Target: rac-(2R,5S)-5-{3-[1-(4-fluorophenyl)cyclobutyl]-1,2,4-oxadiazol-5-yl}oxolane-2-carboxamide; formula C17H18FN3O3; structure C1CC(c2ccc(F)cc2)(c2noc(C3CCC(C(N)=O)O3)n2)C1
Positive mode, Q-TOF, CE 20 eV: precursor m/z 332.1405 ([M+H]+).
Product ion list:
332.1405 143
287.1189 49
192.0829 89
191.0984 111
174.0720 364
149.0768 999
121.0458 167
114.0556 59
